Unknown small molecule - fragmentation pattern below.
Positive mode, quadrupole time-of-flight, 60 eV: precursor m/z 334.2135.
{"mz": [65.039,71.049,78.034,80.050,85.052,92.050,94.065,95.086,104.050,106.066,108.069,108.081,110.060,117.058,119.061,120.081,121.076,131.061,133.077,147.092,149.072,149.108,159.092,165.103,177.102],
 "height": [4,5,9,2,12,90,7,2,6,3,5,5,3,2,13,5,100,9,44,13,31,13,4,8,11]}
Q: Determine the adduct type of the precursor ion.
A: [M+H]+
Q: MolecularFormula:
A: C18H27N3O3
Q: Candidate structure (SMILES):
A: CCC1OCCCC1C(=O)NCc1cccnc1N1CCOCC1
